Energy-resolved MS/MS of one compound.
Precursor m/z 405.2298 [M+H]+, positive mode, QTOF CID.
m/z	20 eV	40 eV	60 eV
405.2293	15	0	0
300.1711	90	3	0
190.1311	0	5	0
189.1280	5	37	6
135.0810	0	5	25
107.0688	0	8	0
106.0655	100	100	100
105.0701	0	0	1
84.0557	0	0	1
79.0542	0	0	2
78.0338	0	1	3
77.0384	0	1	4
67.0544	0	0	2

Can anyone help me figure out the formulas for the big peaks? 300.1711 C17H22N3O2+; 189.1280 C13H17O+; 135.0810 C9H11O+; 106.0655 C7H8N+
Based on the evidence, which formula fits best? C24H28N4O2
Translate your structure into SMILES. COc1cc(C2(C(=O)Nc3ccn(CCc4ccncc4)n3)CCCC2)ccc1C
